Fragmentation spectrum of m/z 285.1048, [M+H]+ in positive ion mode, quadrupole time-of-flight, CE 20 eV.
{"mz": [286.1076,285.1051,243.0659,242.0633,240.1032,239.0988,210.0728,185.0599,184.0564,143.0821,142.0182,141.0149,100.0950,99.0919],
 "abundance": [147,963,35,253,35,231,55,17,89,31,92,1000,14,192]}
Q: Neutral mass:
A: 284.0972
Q: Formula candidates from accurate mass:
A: C13H14F2N2O3 (+1.0 ppm), C16H16N2OS (-2.9 ppm), C11H13F5N2O (+9.6 ppm); 31 CHNOPSFCl formulas within 10 ppm
Q: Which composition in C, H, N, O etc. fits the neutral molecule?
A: C13H14F2N2O3
Q: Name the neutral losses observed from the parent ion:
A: CH2O2 (formic acid (or H2O + CO)) to 239.0988; C2H5NO2 (glycine) to 210.0728
Q: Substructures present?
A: carboxylic acid, amide, tertiary amine, benzene ring, piperazine, aryl fluoride
Q: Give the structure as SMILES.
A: c1c(F)ccc(C(=O)N2CCN(CC(=O)O)CC2)c1F
